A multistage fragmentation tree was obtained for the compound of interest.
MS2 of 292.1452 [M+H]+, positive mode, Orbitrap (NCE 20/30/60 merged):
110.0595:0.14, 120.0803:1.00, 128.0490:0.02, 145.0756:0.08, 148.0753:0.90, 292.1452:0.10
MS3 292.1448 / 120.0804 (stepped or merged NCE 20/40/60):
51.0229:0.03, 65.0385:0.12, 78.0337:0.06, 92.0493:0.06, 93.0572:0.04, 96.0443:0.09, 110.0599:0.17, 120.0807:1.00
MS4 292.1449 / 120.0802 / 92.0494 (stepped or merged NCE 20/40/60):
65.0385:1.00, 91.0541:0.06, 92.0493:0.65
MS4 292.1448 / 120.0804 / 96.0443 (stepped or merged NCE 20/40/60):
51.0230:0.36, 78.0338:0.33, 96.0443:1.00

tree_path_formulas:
C18H18N3O+, minus C10H8N2O gives C8H10N+, minus C2H4 gives C6H6N+
- Formula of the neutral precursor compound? C18H17N3O
- In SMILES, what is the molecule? O=C(CCCc1ccccn1)Nc1cnc2ccccc2c1
